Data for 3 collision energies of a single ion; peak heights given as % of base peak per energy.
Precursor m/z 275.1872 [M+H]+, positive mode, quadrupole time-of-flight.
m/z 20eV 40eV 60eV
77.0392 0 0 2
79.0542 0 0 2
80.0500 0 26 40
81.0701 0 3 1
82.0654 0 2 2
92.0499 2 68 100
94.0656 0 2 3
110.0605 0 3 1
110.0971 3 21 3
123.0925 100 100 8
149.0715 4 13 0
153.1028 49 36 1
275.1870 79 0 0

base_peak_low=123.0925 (C7H11N2+); base_peak_high=92.0499 (C6H6N+)
fragments	153.1028 C8H13N2O+; 149.0715 C8H9N2O+; 123.0925 C7H11N2+; 110.0971 C7H12N+; 92.0499 C6H6N+; 80.0500 C5H6N+
formula	C15H22N4O
smiles	O=C(NC1CC12CCNCC2)N(C)Cc1ccccn1
name	3-{6-azaspiro[2.5]octan-1-yl}-1-methyl-1-[(pyridin-2-yl)methyl]urea
